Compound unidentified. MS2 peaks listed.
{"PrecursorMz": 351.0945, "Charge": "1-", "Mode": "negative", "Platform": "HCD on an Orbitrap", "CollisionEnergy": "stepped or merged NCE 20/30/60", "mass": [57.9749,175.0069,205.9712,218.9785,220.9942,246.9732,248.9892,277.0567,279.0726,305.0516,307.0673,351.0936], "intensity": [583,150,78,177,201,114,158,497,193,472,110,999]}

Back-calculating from [M-H]-, 351.0945 + 1.0073 yields a neutral mass of 352.1018 Da.
My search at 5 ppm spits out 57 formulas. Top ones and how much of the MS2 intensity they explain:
C15H20N4O2S2 -2.8 ppm, 100%
C9H19F3N4O5S -3.0 ppm, 97%
C15H17FN4O3S +3.5 ppm, 100%
Parsimony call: C15H20N4O2S2 (-2.8 ppm, RDBE 8) beats C15H17FN4O3S, which covers the fragments equally but needs more heteroatom kinds.
Annotated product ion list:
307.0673 C13H15N4OS2-, loss of C2H4O
305.0516 C13H13N4OS2-, loss of ethanol (C2H6O)
246.9732 C9H3N4OS2-, loss of C6H16O
218.9785 C8H3N4S2-, loss of C7H16O2
Compound: CCCCN1CNc2c(C(=O)OCC)sc3nc(SC)nc1c23; Formula: C15H20N4O2S2
